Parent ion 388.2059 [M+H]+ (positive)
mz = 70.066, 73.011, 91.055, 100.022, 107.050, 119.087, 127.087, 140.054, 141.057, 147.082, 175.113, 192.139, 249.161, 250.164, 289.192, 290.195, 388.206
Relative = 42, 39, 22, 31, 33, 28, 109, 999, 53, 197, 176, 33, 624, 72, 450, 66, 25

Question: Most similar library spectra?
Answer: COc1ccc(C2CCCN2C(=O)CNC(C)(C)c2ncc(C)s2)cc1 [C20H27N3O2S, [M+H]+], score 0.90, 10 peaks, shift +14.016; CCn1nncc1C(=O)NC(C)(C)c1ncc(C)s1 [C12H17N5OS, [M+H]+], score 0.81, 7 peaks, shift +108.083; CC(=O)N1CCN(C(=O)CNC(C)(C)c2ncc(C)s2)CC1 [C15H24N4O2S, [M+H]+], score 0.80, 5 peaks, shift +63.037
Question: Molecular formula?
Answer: C21H29N3O2S
Question: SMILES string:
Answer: CCOc1ccc(C2CCCN2C(=O)CNC(C)(C)c2ncc(C)s2)cc1
Question: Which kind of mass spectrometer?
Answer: Bruker timsTOF Pro 2
Question: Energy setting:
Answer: stepped 20/40/60 eV
Question: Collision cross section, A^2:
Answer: 194.4
